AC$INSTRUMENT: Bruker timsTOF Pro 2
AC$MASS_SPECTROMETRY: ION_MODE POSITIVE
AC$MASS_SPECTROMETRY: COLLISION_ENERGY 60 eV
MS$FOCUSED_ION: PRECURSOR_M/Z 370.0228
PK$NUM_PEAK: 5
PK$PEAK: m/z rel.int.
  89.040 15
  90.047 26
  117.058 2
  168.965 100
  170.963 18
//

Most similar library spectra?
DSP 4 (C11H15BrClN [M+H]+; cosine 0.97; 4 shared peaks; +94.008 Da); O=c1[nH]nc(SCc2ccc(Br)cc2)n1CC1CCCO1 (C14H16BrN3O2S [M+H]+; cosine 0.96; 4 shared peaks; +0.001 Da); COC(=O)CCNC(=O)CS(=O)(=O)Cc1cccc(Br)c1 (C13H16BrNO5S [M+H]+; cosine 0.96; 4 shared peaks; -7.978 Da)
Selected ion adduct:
[M+H]+
Give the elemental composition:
C14H16BrN3O2S
What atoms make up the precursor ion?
C14H17BrN3O2S+
Write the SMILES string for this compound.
[nH]1nc(SCc2ccccc2Br)n(CC2CCCO2)c1=O
